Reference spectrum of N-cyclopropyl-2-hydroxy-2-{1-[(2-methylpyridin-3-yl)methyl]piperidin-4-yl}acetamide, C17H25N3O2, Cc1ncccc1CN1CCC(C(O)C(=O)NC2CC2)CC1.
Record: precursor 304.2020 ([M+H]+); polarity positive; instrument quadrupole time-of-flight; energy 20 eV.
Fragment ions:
dominant (30-100%): 108.0816 [C7H10N+], 197.1292 [C10H17N2O2+], 304.2024 [C17H26N3O2+]
intermediate (5-30%): 106.0661 [C7H8N+], 199.1444 [C10H19N2O2+], 219.1502 [C13H19N2O+]
minor (0-5%): 142.0868 [C7H12NO2+], 247.1436 [C14H19N2O2+]
CCS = 170.3
